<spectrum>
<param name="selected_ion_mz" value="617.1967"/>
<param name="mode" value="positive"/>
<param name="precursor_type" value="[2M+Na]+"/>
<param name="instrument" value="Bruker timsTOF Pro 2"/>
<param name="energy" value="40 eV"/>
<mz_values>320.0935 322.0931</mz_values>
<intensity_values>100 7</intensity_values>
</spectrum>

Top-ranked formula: C14H19NO4S. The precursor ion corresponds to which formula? C28H38N2NaO8S2+.
